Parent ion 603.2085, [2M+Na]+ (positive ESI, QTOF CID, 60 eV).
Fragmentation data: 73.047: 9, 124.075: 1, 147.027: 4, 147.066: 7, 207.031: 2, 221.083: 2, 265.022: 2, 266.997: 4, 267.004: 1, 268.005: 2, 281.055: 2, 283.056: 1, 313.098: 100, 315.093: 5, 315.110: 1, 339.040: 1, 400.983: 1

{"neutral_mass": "290.1089", "formula": "C15H18N2O2S", "precursor_ion": "C30H36N4NaO4S2+", "fragments": "313.098 C15H18N2NaO2S+", "smiles": "O=C(NCc1csc2ccccc12)NCC1CCCO1"}
